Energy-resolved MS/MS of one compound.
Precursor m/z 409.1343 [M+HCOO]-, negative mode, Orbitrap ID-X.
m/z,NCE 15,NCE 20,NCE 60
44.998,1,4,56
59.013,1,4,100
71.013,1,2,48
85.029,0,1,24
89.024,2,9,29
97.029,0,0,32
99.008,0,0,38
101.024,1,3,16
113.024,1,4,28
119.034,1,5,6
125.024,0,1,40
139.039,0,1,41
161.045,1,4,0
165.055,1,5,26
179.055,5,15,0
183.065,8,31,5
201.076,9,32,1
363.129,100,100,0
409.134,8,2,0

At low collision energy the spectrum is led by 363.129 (C15H23O10-); at high energy, 59.013 (C2H3O2-) takes over.
Give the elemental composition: C15H24O10
Proposed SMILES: CC1(O)CC(O)C2(O)C=COC(OC3OC(CO)C(O)C(O)C3O)C12
Identity: Harpagide
Taxa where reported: Scrophularia ningpoensis, Harpagophytum procumbens, Ajuga reptans and 71 more
